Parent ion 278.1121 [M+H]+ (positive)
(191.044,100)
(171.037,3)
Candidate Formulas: C9H19F3NO3P (-2.3 ppm), C11H14F3N3O2 (+3.7 ppm), C13H21ClFNS (-6.9 ppm), C8H18F3N3O2S (-8.5 ppm), C14H11N7 (-10.0 ppm); 20 CHNOPSFCl formulas within 10 ppm
Formula: C11H14F3N3O2
Smiles: Cc1nn(CC(F)(F)F)cc1C(=O)N1CCC(O)C1
Instrument: Bruker timsTOF Pro 2
Collision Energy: 40 eV
Ccs: 158.6
